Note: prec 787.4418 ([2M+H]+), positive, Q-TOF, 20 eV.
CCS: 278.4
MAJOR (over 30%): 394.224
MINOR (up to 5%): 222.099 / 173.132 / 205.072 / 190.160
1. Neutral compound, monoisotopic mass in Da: 393.2165
2. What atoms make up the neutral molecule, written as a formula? C22H27N5O2
3. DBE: 12
4. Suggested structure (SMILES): c12ccc(C(C)C)cc1C(NC(=O)CCc1nc3c(cnn3C)c(=O)[nH]1)CCC2
